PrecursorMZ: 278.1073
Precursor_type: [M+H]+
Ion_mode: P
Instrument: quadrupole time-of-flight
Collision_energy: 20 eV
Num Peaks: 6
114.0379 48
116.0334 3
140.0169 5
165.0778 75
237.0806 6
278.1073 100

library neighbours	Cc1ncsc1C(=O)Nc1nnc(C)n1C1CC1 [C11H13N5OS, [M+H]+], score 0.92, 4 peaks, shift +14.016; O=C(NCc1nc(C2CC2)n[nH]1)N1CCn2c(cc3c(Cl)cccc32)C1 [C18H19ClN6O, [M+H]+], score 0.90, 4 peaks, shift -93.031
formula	C12H15N5OS
fragments	165.0778 C7H9N4O+; 140.0169 C6H6NOS+; 114.0379 C5H8NS+
name	2,4-dimethyl-N-{5H,6H,7H,8H-[1,2,4]triazolo[4,3-a]pyridin-3-yl}-1,3-thiazole-5-carboxamide
smiles	c1(C)nc(C)c(C(=O)Nc2nnc3n2CCCC3)s1
